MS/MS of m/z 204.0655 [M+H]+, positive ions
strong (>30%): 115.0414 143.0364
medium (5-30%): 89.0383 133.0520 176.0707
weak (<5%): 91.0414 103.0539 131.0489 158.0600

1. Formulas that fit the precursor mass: C11H9NO3 (-0.1 ppm), C9H11F2NS (+1.0 ppm), C6H10ClN5O (+4.1 ppm), C6H12F3NOS (-4.7 ppm), C5H10N5O2P (+5.0 ppm)
2. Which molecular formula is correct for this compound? C11H9NO3
3. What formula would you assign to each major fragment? 176.0707 C10H10NO2+, 158.0600 C10H8NO+, 143.0364 C9H5NO+, 115.0414 C8H5N+
4. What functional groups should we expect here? carboxylic acid, methoxy, benzene ring, pyridine
5. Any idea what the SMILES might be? COc1nc(C(=O)O)cc2ccccc12
6. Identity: 1-methoxyisoquinoline-3-carboxylic acid
7. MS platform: Orbitrap ID-X
8. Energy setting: 60% (normalized)
